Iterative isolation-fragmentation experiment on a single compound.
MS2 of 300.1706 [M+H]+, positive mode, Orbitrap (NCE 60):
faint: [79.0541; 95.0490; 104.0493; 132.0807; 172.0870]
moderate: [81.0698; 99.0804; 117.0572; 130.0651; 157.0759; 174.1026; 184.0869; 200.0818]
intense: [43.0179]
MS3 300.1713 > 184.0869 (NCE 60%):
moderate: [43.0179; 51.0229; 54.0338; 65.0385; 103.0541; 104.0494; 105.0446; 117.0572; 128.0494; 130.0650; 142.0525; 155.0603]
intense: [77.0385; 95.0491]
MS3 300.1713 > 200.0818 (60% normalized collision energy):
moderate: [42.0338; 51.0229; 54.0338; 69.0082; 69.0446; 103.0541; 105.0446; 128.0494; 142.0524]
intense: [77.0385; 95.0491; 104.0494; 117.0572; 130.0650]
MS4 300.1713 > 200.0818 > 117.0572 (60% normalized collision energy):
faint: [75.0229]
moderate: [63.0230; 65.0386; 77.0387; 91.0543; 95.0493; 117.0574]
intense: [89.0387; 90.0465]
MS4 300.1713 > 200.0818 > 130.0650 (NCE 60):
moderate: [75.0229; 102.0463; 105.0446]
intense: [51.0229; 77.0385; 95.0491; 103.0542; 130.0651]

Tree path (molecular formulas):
C17H22N3O2+ -(C6H12O2)-> C11H10N3+
C17H22N3O2+ -(C6H12O)-> C11H10N3O+
FORMULA	C17H21N3O2
SMILES	Cc1cn(-c2ccccc2)nc1NC(=O)C1OC(C)CC1C
